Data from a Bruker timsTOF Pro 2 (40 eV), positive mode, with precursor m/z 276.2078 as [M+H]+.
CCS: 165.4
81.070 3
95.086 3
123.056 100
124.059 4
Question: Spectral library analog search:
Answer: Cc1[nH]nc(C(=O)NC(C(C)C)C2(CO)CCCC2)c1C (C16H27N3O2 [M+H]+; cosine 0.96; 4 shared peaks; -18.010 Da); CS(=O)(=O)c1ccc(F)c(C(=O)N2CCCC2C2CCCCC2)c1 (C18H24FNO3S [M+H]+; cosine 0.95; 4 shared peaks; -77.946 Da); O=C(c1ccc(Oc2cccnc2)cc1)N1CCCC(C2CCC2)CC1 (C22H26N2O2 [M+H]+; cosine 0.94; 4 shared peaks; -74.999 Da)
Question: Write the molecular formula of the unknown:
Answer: C16H25N3O
Question: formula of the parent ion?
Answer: C16H26N3O+
Question: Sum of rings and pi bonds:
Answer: 6
Question: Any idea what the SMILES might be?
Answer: Cc1[nH]nc(C(=O)N2CC3(CCCC3)C2C(C)C)c1C
